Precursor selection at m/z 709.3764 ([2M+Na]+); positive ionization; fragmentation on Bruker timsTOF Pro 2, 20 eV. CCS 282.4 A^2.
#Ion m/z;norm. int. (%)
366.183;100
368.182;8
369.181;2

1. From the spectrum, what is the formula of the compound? C16H29N3O3S
2. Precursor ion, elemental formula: C32H58N6NaO6S2+
